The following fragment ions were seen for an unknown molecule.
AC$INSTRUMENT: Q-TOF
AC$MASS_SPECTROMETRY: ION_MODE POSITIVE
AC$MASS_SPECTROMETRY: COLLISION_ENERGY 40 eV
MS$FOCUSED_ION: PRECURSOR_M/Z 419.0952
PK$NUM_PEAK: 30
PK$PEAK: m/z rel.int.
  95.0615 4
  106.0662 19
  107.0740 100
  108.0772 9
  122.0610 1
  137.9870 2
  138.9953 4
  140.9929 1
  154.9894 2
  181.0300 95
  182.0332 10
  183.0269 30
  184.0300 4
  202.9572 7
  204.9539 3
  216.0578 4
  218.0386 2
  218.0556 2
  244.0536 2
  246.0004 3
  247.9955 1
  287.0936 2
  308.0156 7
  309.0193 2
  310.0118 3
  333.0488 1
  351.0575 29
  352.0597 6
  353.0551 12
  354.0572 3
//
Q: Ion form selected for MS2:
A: [M+H]+
Q: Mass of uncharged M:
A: 418.0866
Q: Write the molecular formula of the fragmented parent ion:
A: C19H20ClN4O3S+
Q: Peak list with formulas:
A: 351.0575 C16H16ClN2O3S+; 107.0740 C7H9N+; 106.0662 C7H8N+
Q: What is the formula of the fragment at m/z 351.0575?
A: C16H16ClN2O3S+
Q: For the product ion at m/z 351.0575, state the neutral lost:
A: C3H4N2
Q: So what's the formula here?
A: C19H19ClN4O3S
Q: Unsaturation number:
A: 12
Q: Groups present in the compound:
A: amide, aniline nitrogen, sulfonamide, benzene ring, pyrazole, aryl chloride
Q: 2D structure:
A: CN(c1ccccc1)S(=O)(=O)c1ccc(Cl)c(C(=O)NCCn2cccn2)c1
